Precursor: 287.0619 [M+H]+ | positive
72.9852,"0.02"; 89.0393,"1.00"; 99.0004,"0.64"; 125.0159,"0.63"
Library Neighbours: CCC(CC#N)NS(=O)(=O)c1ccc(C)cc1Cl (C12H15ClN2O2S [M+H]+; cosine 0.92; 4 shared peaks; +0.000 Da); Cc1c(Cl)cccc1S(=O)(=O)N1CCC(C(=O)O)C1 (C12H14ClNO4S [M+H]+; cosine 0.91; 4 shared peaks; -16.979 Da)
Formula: C12H15ClN2O2S
Fragments: 125.0159 C7H6Cl+; 99.0004 C3H3N2S+; 89.0393 C7H5+
Name: 2-chloro-N-(1-cyanobutan-2-yl)-5-methylbenzene-1-sulfonamide
Smiles: CCC(CC#N)NS(=O)(=O)c1cc(C)ccc1Cl
Instrument: Bruker timsTOF Pro 2
Collision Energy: 60 eV
Ccs: 157.8
